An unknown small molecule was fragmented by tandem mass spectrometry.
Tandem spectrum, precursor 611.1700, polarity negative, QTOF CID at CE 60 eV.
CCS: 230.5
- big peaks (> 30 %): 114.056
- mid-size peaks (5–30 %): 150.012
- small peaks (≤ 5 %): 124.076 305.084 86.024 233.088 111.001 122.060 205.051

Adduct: [2M-H]-
Formula: C14H15ClN4O2
Smiles: O=C(O)C1CCCN1Cc1cn(-c2ccc(Cl)cc2)nn1
